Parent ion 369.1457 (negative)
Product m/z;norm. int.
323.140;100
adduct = [M+HCOO]-
formula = C19H20N2O3
rdbe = 11
smiles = COc1cccc(C(CNC(=O)c2cc3ccccc3[nH]2)OC)c1
instrument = Orbitrap ID-X
collision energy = NCE 15
